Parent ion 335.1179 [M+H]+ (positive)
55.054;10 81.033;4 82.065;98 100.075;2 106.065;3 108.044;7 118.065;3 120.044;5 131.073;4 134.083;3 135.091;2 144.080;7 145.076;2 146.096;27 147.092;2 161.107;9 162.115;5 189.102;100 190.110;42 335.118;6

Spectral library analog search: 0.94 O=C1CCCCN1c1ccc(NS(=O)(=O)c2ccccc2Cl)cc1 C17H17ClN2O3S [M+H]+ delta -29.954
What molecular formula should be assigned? C15H18N4O3S
Precursor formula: C15H19N4O3S+
Assign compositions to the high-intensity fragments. 190.110 C11H14N2O+, 189.102 C11H13N2O+, 161.107 C10H13N2+, 146.096 C10H12N+, 144.080 C10H10N+, 120.044 C7H6NO+, 82.065 C5H8N+, 55.054 C4H7+
What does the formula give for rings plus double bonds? 9
Structure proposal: Cn1cc(S(=O)(=O)Nc2ccc(N3CCCCC3=O)cc2)cn1
Instrument: Orbitrap ID-X
Collision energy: NCE 45%
